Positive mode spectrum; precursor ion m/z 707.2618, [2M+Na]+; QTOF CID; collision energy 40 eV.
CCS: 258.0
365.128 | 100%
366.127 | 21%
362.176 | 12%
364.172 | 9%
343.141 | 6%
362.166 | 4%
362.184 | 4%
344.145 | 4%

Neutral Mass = 342.1380
Formula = C19H19FN2O3
